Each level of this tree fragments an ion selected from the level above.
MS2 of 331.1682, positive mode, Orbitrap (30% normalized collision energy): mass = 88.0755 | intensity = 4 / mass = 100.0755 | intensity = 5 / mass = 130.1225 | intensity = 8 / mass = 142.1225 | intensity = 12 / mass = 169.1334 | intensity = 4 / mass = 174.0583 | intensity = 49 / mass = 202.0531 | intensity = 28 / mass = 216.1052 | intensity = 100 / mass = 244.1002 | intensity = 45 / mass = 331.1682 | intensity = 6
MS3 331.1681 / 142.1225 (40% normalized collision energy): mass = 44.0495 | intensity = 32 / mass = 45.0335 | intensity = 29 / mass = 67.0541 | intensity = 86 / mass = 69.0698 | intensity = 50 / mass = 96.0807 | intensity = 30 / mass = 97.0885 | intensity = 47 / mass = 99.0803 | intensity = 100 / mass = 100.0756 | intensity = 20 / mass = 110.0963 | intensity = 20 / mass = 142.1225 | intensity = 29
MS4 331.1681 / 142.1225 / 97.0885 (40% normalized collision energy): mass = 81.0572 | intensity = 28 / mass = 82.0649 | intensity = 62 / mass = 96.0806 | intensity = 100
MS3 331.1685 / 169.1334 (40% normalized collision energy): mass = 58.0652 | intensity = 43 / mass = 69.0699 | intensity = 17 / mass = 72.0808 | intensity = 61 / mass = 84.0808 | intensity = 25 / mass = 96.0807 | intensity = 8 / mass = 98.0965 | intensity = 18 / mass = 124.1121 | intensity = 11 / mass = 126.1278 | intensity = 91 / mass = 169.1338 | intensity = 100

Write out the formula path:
C15H27N2O4S+, minus C7H11NO3S gives C8H16NO+, minus C2H5O gives C6H11N+
1. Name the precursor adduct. [M+H]+
2. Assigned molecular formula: C15H26N2O4S
3. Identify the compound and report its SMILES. COC1CN(C(=O)CSCC(=O)N2CCOCC2)CCC1C
